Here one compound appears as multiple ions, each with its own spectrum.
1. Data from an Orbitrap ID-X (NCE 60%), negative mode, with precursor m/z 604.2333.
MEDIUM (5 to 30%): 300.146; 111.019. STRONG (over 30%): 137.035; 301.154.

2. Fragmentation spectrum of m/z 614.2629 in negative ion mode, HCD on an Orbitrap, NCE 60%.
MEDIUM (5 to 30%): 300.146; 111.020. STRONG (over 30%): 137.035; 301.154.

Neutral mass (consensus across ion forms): 569.2639 from 604.2333 as [M+Cl]-; 569.2647 from 614.2629 as [M+HCOO]-
FORMULA: C32H35N5O5
FRAGMENTS: from the [M+HCOO]- precursor, 137.035 C6H5N2O2-
SMILES: COc1ccc(C2(CNC(=O)C(Cc3c[nH]c4ccccc34)NC(=O)Nc3ccc([N+](=O)[O-])cc3)CCCCC2)cc1
NAME: ML-18
